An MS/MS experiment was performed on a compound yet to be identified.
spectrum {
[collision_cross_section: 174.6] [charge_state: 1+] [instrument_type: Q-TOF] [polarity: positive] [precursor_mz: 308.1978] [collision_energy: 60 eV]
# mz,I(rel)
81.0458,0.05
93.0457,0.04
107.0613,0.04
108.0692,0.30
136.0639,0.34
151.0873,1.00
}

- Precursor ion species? [M+H]+
- Provide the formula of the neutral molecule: C16H25N3O3
- Deduced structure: CC(C)c1cc(C(=O)N2CCCCC2CCC(=O)O)nn1C
